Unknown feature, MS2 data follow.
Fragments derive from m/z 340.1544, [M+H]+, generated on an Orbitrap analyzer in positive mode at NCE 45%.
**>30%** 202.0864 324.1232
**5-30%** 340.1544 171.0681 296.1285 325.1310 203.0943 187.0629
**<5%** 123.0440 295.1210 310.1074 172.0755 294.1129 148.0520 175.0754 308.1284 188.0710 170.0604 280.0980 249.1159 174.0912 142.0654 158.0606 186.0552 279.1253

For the [M+H]+ case the neutral comes to 340.1544 - 1.0073 = 339.1471 Da.
Got 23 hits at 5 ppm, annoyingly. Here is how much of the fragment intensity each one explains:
C20H21NO4 +0.2 ppm, 99%
C10H19F2N7O4 +1.4 ppm, 99%
C15H22ClN5O2 +2.7 ppm, 99%
Parsimony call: C20H21NO4 (+0.2 ppm, RDBE 11) beats C10H19F2N7O4, which covers the fragments equally but needs more heteroatom kinds.
Fragment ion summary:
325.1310 C19H19NO4+, loss of a methyl radical (CH3)
324.1232 C19H18NO4+, loss of CH4
296.1285 C18H18NO3+, loss of C2H4O
202.0864 C12H12NO2+, loss of C8H10O2
171.0681 C11H9NO+, loss of C9H13O3
Final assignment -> papaverine, C20H21NO4, COc1ccc(Cc2nccc3cc(OC)c(OC)cc23)cc1OC
Structural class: Isoquinolines and derivatives / Benzylisoquinolines
Taxonomic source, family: Papaveraceae
